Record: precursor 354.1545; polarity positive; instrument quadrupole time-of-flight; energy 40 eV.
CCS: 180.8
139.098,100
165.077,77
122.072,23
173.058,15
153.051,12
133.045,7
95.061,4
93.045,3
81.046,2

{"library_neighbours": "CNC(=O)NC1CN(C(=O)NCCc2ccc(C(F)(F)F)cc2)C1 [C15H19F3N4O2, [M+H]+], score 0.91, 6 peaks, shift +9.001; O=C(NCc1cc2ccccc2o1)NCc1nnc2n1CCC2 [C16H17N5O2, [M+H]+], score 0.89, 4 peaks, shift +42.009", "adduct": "[M+H]+", "candidate_formulas": "C15H25F2NO4S (0.0 ppm), C16H18F3N5O (+2.5 ppm), C11H24F4N3O3P (-5.4 ppm), C9H23F3N5O4P (+9.2 ppm); 53 CHNOPSFCl formulas within 10 ppm", "formula": "C16H18F3N5O", "precursor_ion": "C16H19F3N5O+", "fragments": "173.058 C9H8F3+, 165.077 C7H9N4O+, 153.051 C9H7F2+, 139.098 C6H11N4+, 122.072 C6H8N3+", "smiles": "CN(C)c1ccnc(NC(=O)NCc2ccccc2CC(F)(F)F)n1"}
